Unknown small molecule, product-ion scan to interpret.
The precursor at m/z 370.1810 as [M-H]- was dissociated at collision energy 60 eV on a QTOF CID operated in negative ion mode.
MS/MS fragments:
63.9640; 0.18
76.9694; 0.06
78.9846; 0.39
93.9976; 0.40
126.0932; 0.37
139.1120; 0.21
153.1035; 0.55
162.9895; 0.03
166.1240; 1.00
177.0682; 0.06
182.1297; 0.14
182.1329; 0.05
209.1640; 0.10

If [M-H]- is correct, the neutral compound is 370.1810 + 1.0073 = 371.1883 Da.
There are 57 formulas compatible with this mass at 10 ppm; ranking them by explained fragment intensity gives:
C10H29N9O2S2 -0.8 ppm, 95%
C17H29N3O4S +1.1 ppm, 95%
C12H30ClN7O2S +3.4 ppm, 95%
C11H30N7O3PS +3.9 ppm, 95%
Fragment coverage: C17H29N3O4S equals C10H29N9O2S2. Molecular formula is C17H29N3O4S (+1.1 ppm, RDBE 5).
Main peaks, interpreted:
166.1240 C10H16NO-, loss of C7H12N2O3S
153.1035 C8H13N2O-, loss of C9H15NO3S
126.0932 C7H12NO-, loss of C10H16N2O3S
93.9976 CH4NO2S-, loss of C16H24N2O2
78.9846 CH3O2S-, loss of C16H25N3O2
Candidate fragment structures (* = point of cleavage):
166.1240 *C1CN(C(=O)C2CCCCC2)C1
126.0932 *N(*)C(=O)C1CCCCC1
93.9976 *N(*)S(C)(=O)=O
78.9846 *S(C)(=O)=O
The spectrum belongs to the C17H29N3O4S compound CS(=O)(=O)N1CCC(CNC(=O)C2CN(C(=O)C3CCCCC3)C2)C1.
